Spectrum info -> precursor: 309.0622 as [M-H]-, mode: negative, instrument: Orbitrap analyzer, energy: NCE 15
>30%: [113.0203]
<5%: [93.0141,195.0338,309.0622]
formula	C13H12F2N4OS
smiles	C1C(NC(=O)c2c(F)cccc2F)CN1c1nnc(C)s1
